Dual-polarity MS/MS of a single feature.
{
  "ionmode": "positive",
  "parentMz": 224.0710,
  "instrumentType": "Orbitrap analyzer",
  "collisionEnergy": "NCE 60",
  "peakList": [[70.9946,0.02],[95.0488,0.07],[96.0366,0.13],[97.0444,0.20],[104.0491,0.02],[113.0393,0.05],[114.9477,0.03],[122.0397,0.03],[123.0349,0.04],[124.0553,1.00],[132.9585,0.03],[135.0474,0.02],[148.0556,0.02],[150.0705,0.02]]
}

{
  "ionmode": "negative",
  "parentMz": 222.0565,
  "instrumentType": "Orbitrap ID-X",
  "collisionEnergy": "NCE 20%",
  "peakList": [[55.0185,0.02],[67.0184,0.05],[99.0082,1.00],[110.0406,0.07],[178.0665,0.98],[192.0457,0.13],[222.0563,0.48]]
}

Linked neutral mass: 223.0637 from 224.0710 as [M+H]+, 223.0638 from 222.0565 as [M-H]-
FORMULA: C11H10FNO3
FRAGMENTS: from the [M+H]+ precursor, 124.0553 C7H7FN+; 97.0444 C6H6F+; 96.0366 C6H5F+
SMILES: C1C(C(=O)O)CC(=O)N1c1cccc(F)c1
